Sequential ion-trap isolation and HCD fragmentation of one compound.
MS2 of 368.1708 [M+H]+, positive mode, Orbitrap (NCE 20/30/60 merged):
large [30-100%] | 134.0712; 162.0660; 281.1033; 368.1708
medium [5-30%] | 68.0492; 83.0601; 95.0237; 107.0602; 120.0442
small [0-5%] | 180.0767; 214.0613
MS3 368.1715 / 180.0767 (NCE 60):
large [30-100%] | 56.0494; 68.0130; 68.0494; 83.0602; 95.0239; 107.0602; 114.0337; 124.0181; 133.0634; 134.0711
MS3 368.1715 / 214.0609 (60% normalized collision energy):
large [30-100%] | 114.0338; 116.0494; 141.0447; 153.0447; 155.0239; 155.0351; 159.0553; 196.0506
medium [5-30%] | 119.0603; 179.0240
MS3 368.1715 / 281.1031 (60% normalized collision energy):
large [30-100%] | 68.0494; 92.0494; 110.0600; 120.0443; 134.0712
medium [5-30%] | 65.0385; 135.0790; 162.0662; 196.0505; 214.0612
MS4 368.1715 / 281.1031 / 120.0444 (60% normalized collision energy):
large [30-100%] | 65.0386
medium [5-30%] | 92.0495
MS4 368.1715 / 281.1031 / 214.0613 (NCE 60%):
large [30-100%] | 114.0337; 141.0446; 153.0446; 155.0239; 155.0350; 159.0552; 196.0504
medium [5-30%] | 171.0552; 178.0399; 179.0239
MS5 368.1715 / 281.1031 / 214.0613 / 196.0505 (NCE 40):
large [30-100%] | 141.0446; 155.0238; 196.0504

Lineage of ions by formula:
C19H22N5O3+, minus C4H9NO gives C15H13N4O2+, minus C8H7N3O gives C7H6NO+
Give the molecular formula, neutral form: C19H21N5O3
Translate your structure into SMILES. c1nc(C2CC2)nc(N)c1C(=O)Nc1cccc(C(=O)N2CCOCC2)c1
